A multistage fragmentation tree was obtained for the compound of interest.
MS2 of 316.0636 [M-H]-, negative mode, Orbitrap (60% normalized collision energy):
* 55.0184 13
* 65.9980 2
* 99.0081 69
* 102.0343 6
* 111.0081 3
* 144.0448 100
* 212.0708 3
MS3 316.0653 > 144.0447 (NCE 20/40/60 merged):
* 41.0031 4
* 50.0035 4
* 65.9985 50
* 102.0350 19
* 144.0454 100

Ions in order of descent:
C16H14NO4S- -(C7H8O3S)-> C9H6NO-
Formula	C16H15NO4S
Smiles	O=C(O)CC1CC(C(=O)c2ccccc2)=C2SCCN2C1=O
